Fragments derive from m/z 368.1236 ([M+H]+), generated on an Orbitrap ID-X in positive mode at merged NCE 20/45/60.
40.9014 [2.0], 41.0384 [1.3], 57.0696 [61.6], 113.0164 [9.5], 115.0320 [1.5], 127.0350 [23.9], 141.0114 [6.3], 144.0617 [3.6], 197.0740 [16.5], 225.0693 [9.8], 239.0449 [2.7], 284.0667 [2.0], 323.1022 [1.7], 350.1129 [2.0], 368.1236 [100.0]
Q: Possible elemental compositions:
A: C17H19F2N3O2S (-0.8 ppm), C15H21F3NO4P (+0.8 ppm), C14H26ClN3O2S2 (+2.3 ppm), C12H23ClN5O4P (-3.5 ppm); 48 CHNOPSFCl formulas within 5 ppm
Q: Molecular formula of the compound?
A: C17H19F2N3O2S
Q: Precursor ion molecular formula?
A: C17H20F2N3O2S+
Q: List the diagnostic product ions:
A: 57.0696 = butyl cation
Q: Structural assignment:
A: C(=O)(Cc1csc(NC(=O)C(C)(C)C)n1)NCc1c(F)cccc1F
